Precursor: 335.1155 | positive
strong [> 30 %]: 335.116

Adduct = [M+H]+
Formula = C17H19ClN2O3
Smiles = Cc1nc(C(C)C)oc1C(=O)N1CC(C)Oc2c(Cl)cccc21
Name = 8-chloro-2-methyl-4-[4-methyl-2-(propan-2-yl)-1,3-oxazole-5-carbonyl]-3,4-dihydro-2H-1,4-benzoxazine
Instrument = Orbitrap ID-X
Collision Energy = NCE 20
